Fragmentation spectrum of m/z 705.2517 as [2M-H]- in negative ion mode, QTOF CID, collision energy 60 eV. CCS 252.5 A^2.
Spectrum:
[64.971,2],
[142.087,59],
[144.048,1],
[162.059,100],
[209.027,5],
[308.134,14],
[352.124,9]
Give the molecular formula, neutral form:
C17H23NO5S
Exercise: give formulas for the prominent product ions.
352.124 C17H22NO5S-, 209.027 C10H9O3S-, 162.059 C6H12NO2S-, 142.087 C7H12NO2-
Structure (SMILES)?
N1(S(=O)(=O)CCc2ccc3c(c2)CCO3)CCCCC1CC(=O)O
